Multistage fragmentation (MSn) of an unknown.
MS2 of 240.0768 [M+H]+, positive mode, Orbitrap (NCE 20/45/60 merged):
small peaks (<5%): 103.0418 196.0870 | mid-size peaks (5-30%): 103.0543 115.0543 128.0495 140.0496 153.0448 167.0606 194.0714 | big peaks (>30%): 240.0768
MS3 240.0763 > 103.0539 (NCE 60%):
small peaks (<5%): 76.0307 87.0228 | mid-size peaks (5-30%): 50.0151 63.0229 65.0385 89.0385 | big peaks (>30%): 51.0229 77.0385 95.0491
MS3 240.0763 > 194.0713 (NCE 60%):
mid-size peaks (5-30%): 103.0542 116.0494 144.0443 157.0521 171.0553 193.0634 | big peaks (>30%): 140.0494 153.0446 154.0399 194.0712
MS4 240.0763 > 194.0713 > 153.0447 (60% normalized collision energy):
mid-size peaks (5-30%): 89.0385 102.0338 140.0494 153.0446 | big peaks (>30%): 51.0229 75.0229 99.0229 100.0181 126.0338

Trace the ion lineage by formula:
C13H10N3O2+ -(CH2O2)-> C12H8N3+ -(C2H3N)-> C10H5N2+
1. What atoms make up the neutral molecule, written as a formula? C13H9N3O2
2. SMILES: O=C(O)c1cc2nccc(-c3ccccc3)n2n1
